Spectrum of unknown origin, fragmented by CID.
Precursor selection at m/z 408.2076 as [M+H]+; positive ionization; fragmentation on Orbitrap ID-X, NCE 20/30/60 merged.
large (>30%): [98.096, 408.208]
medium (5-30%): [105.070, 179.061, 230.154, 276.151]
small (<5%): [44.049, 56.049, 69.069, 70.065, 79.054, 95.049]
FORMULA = C24H26FN3O2
RDBE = 13
SMILES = Cc1cccc(CC(=O)N2CCC(Cn3c(C)nc4cc(F)ccc4c3=O)CC2)c1
